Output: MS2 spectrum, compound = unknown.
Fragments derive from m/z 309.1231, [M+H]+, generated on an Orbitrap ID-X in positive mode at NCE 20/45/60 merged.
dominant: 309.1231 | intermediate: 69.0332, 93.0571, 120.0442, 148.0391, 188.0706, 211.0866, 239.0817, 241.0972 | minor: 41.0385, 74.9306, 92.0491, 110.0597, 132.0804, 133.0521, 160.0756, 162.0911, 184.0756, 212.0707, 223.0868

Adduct [M+H]+ -> M = 309.1231 - 1.0073 = 308.1158 Da
Q: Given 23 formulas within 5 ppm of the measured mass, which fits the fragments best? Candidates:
C8H14F2N8O3 +0.4 ppm, 84%
C18H16N2O3 -0.9 ppm, 98%
C12H17N6O2P +2.5 ppm, 98%
C11H13FN8O2 +4.1 ppm, 98%
Rather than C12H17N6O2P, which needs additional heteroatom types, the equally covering C18H16N2O3 is selected (-0.9 ppm, RDBE 12).
Explaining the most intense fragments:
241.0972 C14H13N2O2+, loss of C4H4O
239.0817 C14H11N2O2+, loss of C4H6O
212.0707 C13H10NO2+, loss of C5H7NO
211.0866 C13H11N2O+, loss of C5H6O2
188.0706 C11H10NO2+, loss of C7H7NO
148.0391 C8H6NO2+, loss of C10H11NO
120.0442 C7H6NO+, loss of C11H11NO2
93.0571 C6H7N+, loss of C12H10NO3
69.0332 C4H5O+, loss of C14H12N2O2
Each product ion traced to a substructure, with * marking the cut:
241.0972 *Nc1ccc2c(c1)C(=O)Nc1cc(C)ccc1O2
239.0817 *Nc1ccc2c(c1)C(=O)Nc1cc(C)ccc1O2
212.0707 *c1ccc2c(c1)NC(=O)c1cc(*)ccc1O2
188.0706 *C(=O)c1cc(NC(=O)C2CC2)ccc1*
Best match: Cc1ccc2c(c1)NC(=O)c1cc(NC(=O)C3CC3)ccc1O2 [C18H16N2O3]
